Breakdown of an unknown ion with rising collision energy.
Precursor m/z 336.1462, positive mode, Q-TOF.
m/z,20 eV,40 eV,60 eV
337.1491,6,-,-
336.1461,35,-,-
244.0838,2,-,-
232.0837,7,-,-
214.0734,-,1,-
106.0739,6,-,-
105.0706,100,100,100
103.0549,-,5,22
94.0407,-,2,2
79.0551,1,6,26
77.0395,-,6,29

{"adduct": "[M+H]+", "fragments": "105.0706 C8H9+, 103.0549 C8H7+, 79.0551 C6H7+, 77.0395 C6H5+", "formula": "C18H17N5O2", "smiles": "Cc1ccc(Cn2cccc(NC(=O)c3nccnc3N)c2=O)cc1"}
